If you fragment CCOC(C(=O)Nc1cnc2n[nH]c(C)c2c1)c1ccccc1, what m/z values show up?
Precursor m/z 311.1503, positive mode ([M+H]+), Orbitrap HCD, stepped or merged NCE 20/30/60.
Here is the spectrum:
mz[311.1503]=25 C17H19N4O2+
mz[265.1085]=7 C15H13N4O+
mz[237.1134]=100 C14H13N4+
mz[236.1057]=11
mz[235.0978]=7 C14H11N4+
mz[208.0994]=4
mz[207.0916]=4
mz[169.0759]=5
mz[150.0661]=2
mz[134.0711]=4 C7H8N3+
mz[133.0635]=2 C7H7N3+
mz[95.0490]=3
mz[93.0446]=2
mz[79.0541]=3 C6H7+
